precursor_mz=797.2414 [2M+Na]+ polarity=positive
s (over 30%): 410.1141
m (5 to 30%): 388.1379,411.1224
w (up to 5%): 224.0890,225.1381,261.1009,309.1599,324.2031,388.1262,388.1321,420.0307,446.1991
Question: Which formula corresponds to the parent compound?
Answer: C19H21N3O4S
Question: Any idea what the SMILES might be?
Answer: CCOC(=O)c1sc2ncn(Cc3ncc(C)c(OC)c3C)c(=O)c2c1C
Question: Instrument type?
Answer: Bruker timsTOF Pro 2
Question: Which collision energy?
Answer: 60 eV
Question: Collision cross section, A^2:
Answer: 271.7
